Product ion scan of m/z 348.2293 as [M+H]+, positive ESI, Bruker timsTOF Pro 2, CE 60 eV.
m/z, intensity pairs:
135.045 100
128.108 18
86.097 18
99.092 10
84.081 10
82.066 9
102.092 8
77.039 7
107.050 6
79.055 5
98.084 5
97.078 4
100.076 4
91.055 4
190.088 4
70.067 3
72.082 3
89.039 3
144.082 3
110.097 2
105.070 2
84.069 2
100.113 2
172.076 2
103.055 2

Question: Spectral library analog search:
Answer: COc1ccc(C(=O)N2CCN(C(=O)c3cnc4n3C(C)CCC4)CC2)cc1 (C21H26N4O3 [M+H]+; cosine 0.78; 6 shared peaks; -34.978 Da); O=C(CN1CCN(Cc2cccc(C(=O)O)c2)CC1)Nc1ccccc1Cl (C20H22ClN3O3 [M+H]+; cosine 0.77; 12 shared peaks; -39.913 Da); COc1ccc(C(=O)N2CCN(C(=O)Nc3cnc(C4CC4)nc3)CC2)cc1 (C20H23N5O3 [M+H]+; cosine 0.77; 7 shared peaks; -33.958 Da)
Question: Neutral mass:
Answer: 347.2209
Question: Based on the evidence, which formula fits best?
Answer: C19H29N3O3
Question: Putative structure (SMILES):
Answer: CCN1CCOC(CN2CCN(Cc3cccc(C(=O)O)c3)CC2)C1
